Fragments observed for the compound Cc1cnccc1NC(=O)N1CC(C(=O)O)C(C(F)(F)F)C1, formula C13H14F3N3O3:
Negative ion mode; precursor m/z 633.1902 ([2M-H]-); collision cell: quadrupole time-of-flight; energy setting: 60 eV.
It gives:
114.036 <63>
118.047 <40>
142.031 <108>
162.038 <187>
182.043 <999>
Ion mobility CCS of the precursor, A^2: 229.3
